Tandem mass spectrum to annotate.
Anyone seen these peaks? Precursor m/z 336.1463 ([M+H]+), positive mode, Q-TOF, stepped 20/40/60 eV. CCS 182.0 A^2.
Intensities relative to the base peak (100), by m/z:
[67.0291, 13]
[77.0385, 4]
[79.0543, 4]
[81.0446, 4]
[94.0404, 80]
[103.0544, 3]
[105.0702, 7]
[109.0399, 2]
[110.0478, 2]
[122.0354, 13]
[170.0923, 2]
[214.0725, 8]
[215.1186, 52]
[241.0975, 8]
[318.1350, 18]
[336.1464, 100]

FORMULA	C18H17N5O2
NAME	3-amino-N-[2-(2,3-dimethylphenoxy)pyridin-3-yl]pyrazine-2-carboxamide
SMILES	Cc1cccc(Oc2ncccc2NC(=O)c2nccnc2N)c1C
